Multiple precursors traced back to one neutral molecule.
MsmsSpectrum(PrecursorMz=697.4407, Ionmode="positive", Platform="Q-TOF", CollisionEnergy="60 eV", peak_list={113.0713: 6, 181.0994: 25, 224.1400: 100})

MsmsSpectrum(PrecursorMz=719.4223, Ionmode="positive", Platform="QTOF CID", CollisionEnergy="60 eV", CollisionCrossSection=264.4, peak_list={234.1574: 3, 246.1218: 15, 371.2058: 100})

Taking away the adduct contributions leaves 348.2167 from 697.4407 as [2M+H]+; 348.2165 from 719.4223 as [2M+Na]+.
Question: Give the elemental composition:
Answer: C18H28N4O3
Question: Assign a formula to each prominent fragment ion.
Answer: from the [2M+H]+ precursor, 224.1400 C11H18N3O2+, 113.0713 C5H9N2O+
Question: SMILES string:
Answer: CC(C)c1cc(C(=O)N2CCN(C(=O)NC3CCCCC3)CC2)no1
